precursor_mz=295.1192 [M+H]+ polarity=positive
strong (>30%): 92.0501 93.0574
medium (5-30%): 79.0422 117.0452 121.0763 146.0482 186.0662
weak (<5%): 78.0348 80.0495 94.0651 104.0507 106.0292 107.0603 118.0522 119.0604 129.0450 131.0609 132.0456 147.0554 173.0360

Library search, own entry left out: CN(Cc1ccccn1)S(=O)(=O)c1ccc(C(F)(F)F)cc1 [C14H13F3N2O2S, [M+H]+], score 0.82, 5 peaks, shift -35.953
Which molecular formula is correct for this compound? C16H14N4O2
What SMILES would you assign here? CN(Cc1cccnc1)C(=O)c1cc(-c2cccnc2)on1
Exam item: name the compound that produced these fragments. N-methyl-5-(pyridin-3-yl)-N-[(pyridin-3-yl)methyl]-1,2-oxazole-3-carboxamide
Instrument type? Bruker timsTOF Pro 2
Which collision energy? 40 eV
CCS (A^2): 177.4
